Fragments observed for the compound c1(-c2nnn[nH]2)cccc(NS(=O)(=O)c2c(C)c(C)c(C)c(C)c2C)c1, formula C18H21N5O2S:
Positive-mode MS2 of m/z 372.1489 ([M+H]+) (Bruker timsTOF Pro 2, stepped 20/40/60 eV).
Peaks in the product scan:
(91.055,14) / (107.086,5) / (117.069,8) / (118.055,29) / (119.089,4) / (131.084,3) / (147.117,100) / (148.125,55) / (161.072,16) / (250.147,14) / (265.168,16) / (372.148,36)
